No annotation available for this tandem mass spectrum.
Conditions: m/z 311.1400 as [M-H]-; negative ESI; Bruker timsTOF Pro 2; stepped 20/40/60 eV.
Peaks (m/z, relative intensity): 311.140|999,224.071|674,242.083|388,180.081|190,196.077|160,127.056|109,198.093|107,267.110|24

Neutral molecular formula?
C18H20N2O3
Compound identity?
N-[1-(morpholin-4-yl)-1-oxopropan-2-yl]naphthalene-1-carboxamide
SMILES:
CC(NC(=O)c1cccc2ccccc12)C(=O)N1CCOCC1
